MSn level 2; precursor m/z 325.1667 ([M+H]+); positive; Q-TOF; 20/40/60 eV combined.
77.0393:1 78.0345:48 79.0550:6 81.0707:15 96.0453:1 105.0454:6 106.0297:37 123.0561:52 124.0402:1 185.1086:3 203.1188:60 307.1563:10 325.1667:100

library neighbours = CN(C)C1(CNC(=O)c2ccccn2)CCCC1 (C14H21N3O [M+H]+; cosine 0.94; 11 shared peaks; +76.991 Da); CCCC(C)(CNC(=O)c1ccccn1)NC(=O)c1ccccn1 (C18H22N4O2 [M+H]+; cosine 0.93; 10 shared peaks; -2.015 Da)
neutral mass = 324.1586
candidate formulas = C15H29FO2S2 (+0.4 ppm), C9H22FN8O2P (+2.1 ppm), C18H20N4O2 (+2.5 ppm), C16H25N2O3P (-2.6 ppm); 34 CHNOPSFCl formulas within 10 ppm
formula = C18H20N4O2
precursor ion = C18H21N4O2+
fragments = 307.1563 C18H19N4O+, 203.1188 C12H15N2O+, 123.0561 C6H7N2O+, 106.0297 C6H4NO+, 105.0454 C6H5N2+, 81.0707 C6H9+, 79.0550 C6H7+, 78.0345 C5H4N+
neutral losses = H2O (water) to 307.1563
smiles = c1cccc(C(=O)NC2CCC(NC(=O)c3ccccn3)CC2)n1
